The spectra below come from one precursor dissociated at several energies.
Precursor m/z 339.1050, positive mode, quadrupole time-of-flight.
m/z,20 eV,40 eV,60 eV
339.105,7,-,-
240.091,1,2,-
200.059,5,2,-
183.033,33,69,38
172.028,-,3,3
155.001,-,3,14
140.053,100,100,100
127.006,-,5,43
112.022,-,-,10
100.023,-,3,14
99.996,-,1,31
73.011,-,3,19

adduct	[M+H]+
fragments	183.033 C8H8ClN2O+, 140.053 C7H10NS+, 127.006 C5H4ClN2+, 100.023 C4H6NS+
formula	C15H19ClN4OS
smiles	CCNc1ncc(C(=O)NC(C)(C)c2ncc(C)s2)cc1Cl
